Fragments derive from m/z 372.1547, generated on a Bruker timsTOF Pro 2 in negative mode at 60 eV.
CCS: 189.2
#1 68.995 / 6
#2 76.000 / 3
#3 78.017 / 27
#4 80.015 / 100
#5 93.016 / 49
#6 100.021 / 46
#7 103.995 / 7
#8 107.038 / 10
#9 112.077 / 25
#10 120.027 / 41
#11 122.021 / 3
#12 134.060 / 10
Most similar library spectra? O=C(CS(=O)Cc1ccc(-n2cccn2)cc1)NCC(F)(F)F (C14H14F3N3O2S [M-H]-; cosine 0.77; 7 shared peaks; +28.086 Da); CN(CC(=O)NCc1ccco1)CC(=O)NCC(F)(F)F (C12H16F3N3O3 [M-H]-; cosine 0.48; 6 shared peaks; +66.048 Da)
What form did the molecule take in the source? [M-H]-
What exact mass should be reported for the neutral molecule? 373.1613
Possible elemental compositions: C17H22F3N3O3 (+1.7 ppm), C22H25ClFNO (+3.0 ppm), C23H20FN3O (+7.9 ppm); 75 CHNOPSFCl formulas within 10 ppm
Write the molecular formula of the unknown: C17H22F3N3O3
Peak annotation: 134.060 C8H8NO-; 120.027 C4H4F2NO-; 112.077 C6H10NO-; 107.038 C6H5NO-; 100.021 C4H3FNO-; 93.016 C3H3F2O-; 80.015 C4H2NO-; 78.017 C2H2F2N-
Which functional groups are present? amide; methoxy; aniline nitrogen; benzene ring; piperidine; trifluoromethyl
Assigned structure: C1CC(NC(=O)CC(=O)NCC(F)(F)F)CCN1c1ccccc1OC
